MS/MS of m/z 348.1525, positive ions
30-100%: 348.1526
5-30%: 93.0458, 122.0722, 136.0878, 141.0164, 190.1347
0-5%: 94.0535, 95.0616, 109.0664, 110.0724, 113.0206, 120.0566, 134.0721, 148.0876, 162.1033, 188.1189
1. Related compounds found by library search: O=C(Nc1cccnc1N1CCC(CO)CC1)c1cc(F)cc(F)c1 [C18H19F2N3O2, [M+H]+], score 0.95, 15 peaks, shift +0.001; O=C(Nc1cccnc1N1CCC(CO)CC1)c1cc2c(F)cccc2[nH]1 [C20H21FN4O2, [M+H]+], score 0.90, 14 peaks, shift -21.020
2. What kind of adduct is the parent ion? [M+H]+
3. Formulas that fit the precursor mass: C18H19F2N3O2 (+2.0 ppm), C11H26ClN3O7 (-2.0 ppm), C17H24ClF2NO2 (-3.3 ppm), C12H21F4N3O4 (-4.6 ppm), C8H23F2N9S2 (-9.7 ppm); 62 CHNOPSFCl formulas within 10 ppm
4. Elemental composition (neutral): C18H19F2N3O2
5. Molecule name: 2,5-difluoro-N-{2-[4-(hydroxymethyl)piperidin-1-yl]pyridin-3-yl}benzamide
6. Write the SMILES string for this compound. O=C(Nc1cccnc1N1CCC(CO)CC1)c1cc(F)ccc1F
7. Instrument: Bruker timsTOF Pro 2
8. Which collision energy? stepped 20/40/60 eV
9. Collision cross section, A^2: 181.1
